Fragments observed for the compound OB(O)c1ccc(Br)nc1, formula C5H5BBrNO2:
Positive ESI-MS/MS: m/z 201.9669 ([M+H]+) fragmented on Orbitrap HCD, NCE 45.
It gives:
51.0230 2
78.0338 57 C5H4N+
122.0408 42 C5H5BNO2+
183.9568 100 C5H4BBrNO+
201.9674 27 C5H6BBrNO2+
